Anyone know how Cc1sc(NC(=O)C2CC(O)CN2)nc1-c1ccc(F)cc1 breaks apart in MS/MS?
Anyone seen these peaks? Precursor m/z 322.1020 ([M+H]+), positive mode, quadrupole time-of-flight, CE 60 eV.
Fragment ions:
large (over 30%) at m/z 68.0500 [C4H6N+]; 86.0601 [C4H8NO+]; 126.0013 [C5H4NOS+]; 133.0455; 152.0089; 167.0339; 209.0551 [C10H10FN2S+].
Collision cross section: 175.9
